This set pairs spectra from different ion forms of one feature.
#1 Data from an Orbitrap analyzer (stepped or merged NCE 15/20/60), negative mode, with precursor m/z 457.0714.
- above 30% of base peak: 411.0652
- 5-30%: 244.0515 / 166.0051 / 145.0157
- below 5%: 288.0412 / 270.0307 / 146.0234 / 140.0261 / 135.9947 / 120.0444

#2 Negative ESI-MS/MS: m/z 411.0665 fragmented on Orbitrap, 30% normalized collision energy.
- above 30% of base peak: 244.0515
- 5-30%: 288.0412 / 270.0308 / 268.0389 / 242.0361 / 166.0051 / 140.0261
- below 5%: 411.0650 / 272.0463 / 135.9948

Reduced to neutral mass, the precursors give 412.0732 from 457.0714 as [M+HCOO]-; 412.0738 from 411.0665 as [M-H]-.
FORMULA	C22H18Cl2N2O2
FRAGMENTS	from the [M-H]- precursor, 270.0308 C15H9ClNO2-; 244.0515 C14H11ClNO-; 242.0361 C14H9ClNO-; 166.0051 C8H5ClNO-; 140.0261 C7H7ClN-
SMILES	O=C(NCc1ccc(Cl)cc1)c1ccccc1C(=O)NCc1ccc(Cl)cc1
